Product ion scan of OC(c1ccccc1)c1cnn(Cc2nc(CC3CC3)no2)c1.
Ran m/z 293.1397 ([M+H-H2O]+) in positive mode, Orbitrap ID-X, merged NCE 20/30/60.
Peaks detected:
+++ (above 30% of base peak): 293.1397 [C17H17N4O+],239.0928 [C13H11N4O+],169.0760 [C11H9N2+],157.0759 [C10H9N2+]
++ (5-30%): 236.1182,197.0708,171.0917 [C11H11N2+],170.0838 [C11H10N2+],142.0651 [C10H8N+],140.0494 [C10H6N+],130.0651,123.0551 [C6H7N2O+],119.0490,115.0542,55.0542 [C4H7+]
